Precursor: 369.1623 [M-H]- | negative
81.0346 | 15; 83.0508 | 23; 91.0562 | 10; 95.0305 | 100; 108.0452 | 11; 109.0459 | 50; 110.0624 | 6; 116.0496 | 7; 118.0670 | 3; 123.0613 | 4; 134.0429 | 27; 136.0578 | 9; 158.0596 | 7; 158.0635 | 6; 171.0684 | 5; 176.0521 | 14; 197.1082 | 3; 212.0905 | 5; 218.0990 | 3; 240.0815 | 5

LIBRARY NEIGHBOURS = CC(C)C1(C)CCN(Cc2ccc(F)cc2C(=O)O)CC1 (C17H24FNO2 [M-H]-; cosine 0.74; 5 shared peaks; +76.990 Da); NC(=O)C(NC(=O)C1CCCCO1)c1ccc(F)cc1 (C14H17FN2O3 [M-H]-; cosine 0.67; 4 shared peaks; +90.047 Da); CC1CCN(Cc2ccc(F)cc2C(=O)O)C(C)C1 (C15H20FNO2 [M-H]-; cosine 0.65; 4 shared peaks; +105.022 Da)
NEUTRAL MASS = 370.1693
FORMULA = C21H23FN2O3
FRAGMENTS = 134.0429 C8H5FN-; 109.0459 C7H6F-; 95.0305 C6H4F-
SMILES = O=C(O)C1CCC(C(=O)N(Cc2ccccc2)Cc2ccc(F)cc2)CN1
INSTRUMENT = Bruker timsTOF Pro 2
COLLISION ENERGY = 60 eV
CCS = 191.7
